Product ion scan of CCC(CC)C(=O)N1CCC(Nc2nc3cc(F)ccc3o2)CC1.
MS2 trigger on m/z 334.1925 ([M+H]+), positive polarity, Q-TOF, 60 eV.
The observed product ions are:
m/e: 191.062,153.047,126.037,111.025,98.041,84.082,83.030,82.067,71.087
intensity: 3,100,2,27,3,31,7,3,2
ann: C10H8FN2O+,C7H6FN2O+,-,-,-,C5H10N+,-,C5H8N+,C5H11+
CCS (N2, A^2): 178.8
